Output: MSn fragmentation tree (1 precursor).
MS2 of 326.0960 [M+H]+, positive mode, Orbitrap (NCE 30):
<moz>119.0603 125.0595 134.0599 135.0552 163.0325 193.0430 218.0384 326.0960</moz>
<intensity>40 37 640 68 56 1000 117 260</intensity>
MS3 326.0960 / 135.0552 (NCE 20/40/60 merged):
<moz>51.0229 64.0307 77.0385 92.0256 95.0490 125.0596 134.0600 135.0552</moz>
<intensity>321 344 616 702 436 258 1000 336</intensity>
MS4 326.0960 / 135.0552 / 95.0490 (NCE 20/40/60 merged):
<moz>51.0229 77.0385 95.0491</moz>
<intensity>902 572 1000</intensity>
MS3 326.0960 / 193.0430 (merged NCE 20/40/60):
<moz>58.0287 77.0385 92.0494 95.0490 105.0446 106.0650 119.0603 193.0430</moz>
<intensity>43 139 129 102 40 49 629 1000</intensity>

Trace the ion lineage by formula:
C17H16N3O2S+, minus C8H7NO gives C9H9N2OS+
Q: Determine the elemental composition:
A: C17H15N3O2S
Q: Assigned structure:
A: C1(=NN=Cc2ccc(OC)cc2)SCC(=O)N1c1ccccc1
Q: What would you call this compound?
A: 4-methoxybenzaldehyde (4-oxo-3-phenyl-1,3-thiazolidin-2-ylidene)hydrazone
